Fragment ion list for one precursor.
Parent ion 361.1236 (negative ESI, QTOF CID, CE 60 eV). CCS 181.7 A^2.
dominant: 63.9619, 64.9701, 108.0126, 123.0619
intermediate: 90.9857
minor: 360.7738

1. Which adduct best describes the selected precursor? [M+HCOO]-
2. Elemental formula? C14H21FN2O3S
3. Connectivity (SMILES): Cc1cc(CCNC(=O)CCS(=O)(=O)N(C)C)ccc1F
